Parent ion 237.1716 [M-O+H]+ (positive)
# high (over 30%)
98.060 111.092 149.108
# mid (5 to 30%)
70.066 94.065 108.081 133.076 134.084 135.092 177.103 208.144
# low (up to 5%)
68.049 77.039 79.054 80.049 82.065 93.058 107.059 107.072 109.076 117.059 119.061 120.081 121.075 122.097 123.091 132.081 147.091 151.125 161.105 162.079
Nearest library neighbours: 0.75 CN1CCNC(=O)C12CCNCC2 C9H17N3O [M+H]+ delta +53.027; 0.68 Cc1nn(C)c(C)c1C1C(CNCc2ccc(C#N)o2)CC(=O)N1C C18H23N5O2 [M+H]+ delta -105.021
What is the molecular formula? C12H20N4O2
Structural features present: amide, pyrazole
2D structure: CCCNC(=O)C(C)NC(=O)c1cnn(C)c1C
Which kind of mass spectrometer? Bruker timsTOF Pro 2
Which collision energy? 40 eV
CCS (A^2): 156.6
